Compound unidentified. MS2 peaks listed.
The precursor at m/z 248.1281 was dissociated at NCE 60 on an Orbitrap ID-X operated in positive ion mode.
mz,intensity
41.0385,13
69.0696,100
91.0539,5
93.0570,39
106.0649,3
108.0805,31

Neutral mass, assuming [M+H]+: 248.1281 - 1.0073 = 247.1208 Da.
Mass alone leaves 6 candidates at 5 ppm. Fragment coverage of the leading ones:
C14H17NO3 -0.1 ppm, 100%
C12H19F2NS +0.8 ppm, 100%
C7H17N7OS -2.9 ppm, 100%
C8H18N5O2P +4.1 ppm, 100%
Candidate C14H17NO3 preferred (-0.1 ppm, RDBE 7); candidates such as C12H19F2NS achieve the same coverage only with more heteroatom kinds.
Annotated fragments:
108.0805 C7H10N+, loss of C7H8O3
93.0570 C6H7N+, loss of C8H11O3
91.0539 C7H7+, loss of C7H11NO3
69.0696 C5H9+, loss of C9H9NO3
41.0385 C3H5+, loss of C11H13NO3
In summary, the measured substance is Cc1cc(NC(=O)C2CCCC2)ccc1C(=O)O, of composition C14H17NO3.
Closely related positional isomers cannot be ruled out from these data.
